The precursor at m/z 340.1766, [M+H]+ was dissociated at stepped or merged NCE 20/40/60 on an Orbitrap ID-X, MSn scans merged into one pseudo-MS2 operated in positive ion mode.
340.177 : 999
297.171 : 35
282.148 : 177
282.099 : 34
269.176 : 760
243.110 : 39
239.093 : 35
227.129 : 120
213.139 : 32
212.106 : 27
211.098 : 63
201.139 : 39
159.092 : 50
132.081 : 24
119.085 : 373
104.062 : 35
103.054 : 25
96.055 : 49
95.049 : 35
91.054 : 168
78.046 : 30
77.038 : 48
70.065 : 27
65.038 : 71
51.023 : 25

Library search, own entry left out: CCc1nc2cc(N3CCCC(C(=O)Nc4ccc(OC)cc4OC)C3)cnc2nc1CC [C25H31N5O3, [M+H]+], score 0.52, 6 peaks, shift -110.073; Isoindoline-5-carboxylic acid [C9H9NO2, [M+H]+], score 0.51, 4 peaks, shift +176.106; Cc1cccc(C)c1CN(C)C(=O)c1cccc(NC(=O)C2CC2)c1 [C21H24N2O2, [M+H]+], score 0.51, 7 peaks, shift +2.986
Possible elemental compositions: C14H26FNO7 (0.0 ppm), C18H21N5O2 (-0.6 ppm), C9H23FN9O2P (-0.9 ppm), C15H25ClF3N3 (+1.2 ppm), C15H22FN5O3 (-4.0 ppm); 16 CHNOPSFCl formulas within 5 ppm
Elemental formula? C18H21N5O2
Write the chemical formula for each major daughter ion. 119.085 C9H11+, 91.054 C7H7+, 77.038 C6H5+
Best-matching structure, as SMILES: Cc1cc(C)cc(N2CC(C)Cn3c2nc2c3c(=O)[nH]c(=O)n2C)c1
